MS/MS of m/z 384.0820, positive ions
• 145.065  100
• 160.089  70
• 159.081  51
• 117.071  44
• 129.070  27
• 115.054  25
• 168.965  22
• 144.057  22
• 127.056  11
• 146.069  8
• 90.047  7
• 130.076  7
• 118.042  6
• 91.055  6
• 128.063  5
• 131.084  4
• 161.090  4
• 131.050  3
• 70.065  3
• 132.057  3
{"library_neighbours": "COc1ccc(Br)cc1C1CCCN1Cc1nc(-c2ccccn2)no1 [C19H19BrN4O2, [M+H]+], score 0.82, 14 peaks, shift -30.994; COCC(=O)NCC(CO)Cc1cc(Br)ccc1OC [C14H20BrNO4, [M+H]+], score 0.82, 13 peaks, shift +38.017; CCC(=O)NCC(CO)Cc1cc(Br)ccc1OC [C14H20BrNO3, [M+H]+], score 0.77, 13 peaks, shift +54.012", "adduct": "[M+H]+", "neutral_mass": "383.0732", "formula": "C17H22BrNO4", "fragments": "160.089 C11H12O+; 159.081 C11H11O+; 145.065 C10H9O+", "groups": "carboxylic acid; amide; methoxy; benzene ring; pyrrolidine; aryl bromide", "smiles": "COc1ccc(Br)cc1C1CCCN1C(=O)CC(C)CC(=O)O", "instrument": "Bruker timsTOF Pro 2", "collision_energy": "60 eV", "ccs": "179.4"}
